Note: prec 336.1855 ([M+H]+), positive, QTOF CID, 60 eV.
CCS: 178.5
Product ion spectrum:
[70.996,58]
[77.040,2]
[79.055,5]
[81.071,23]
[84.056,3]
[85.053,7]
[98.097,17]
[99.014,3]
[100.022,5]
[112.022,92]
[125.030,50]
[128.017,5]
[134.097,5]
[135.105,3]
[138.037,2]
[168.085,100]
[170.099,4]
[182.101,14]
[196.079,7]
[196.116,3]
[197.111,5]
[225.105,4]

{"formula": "C16H25N5OS", "smiles": "CC(C)CCc1nc(CN2CCOCC2c2ncnn2C)cs1"}
